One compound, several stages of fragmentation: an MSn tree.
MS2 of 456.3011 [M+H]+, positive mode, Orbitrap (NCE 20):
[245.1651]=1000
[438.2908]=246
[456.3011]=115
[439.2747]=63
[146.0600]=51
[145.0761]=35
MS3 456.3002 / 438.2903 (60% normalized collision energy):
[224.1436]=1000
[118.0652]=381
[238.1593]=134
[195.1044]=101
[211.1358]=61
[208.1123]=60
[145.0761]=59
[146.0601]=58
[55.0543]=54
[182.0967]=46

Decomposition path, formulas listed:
C30H38N3O+, minus H2O gives C30H36N3+
What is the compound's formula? C30H37N3O
Structure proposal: CCCc1ccc(-c2ccc(N(CC(N)C(C)CC)C(=O)C3CC3c3ccccn3)cc2)cc1
Compound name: (1R,2R)-2-PCCA
